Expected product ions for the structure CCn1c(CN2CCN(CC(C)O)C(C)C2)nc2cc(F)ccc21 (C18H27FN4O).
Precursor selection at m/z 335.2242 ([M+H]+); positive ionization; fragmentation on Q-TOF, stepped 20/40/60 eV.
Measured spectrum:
| m/z | rel. int. |
|---|---|
| 70.066 | 6 |
| 72.081 | 5 |
| 84.081 | 5 |
| 98.097 | 5 |
| 100.077 | 11 |
| 111.092 | 34 |
| 112.100 | 21 |
| 128.108 | 6 |
| 156.127 | 30 |
| 171.150 | 100 |
| 177.083 | 15 |
| 335.224 | 99 |
